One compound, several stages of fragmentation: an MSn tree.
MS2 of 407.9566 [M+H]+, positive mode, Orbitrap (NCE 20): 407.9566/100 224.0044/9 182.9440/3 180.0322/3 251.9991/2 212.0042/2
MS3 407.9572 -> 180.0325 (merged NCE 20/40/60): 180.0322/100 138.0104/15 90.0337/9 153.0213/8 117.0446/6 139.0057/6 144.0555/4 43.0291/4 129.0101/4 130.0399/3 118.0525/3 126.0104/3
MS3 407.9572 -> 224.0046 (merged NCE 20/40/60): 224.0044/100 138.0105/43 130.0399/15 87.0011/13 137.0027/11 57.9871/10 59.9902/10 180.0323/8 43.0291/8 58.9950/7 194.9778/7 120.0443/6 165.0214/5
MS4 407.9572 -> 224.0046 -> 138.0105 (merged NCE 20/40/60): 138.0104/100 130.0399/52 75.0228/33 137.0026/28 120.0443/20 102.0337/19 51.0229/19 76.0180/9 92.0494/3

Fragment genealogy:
C16H12BrClN3OS+ -(C8H5BrOS)-> C8H7ClN3+
C16H12BrClN3OS+ -(C7H5BrO)-> C9H7ClN3S+
formula: C16H11BrClN3OS
smiles: O=C(CSc1n[nH]c(-c2ccccc2Cl)n1)c1ccc(Br)cc1
